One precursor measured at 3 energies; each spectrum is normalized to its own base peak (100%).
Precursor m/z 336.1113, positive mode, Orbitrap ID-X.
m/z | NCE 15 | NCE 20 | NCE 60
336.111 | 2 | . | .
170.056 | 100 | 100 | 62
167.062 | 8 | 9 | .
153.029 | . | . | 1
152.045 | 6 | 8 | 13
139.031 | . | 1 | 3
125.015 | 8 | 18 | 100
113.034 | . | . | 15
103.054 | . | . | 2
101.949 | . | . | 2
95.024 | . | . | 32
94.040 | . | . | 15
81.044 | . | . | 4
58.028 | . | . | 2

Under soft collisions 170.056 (C6H8N3O3+) leads; under hard collisions 125.015 (C7H6Cl+) leads.
Adduct: [M+H]+
Fragments: 170.056 C6H8N3O3+; 152.045 C6H6N3O2+; 125.015 C7H6Cl+; 113.034 C4H5N2O2+; 95.024 C4H3N2O+; 94.040 C4H4N3+
Formula: C16H18ClN3O3
Smiles: CC(C)(Cc1ccccc1Cl)NC(=O)Cn1ccc(C(=O)O)n1
